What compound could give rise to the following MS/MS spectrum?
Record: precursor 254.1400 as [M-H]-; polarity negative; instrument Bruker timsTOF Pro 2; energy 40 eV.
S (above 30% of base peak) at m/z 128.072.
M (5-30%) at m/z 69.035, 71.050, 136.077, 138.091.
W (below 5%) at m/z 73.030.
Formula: C13H21NO4
Rdbe: 4
Smiles: CC(OCC1CC1)C(=O)N1CCCCC1C(=O)O
